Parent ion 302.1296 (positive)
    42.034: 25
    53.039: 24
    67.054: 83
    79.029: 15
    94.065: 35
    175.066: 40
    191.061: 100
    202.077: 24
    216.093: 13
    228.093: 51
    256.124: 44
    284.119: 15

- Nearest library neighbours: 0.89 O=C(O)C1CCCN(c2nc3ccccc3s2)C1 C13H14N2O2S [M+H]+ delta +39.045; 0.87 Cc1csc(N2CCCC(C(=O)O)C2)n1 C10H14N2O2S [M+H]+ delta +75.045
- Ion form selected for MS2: [M+H]+
- Which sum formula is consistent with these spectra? C16H16FN3O2
- Parent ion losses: CH2O2 (formic acid (or H2O + CO)) to 256.124
- Putative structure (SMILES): O=C(O)C1CCCN(c2ccc(-c3ccc(F)cc3)nn2)C1
- Give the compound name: 1-[6-(4-fluorophenyl)pyridazin-3-yl]piperidine-3-carboxylic acid
- Instrument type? Orbitrap ID-X
- Energy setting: 60% (normalized)
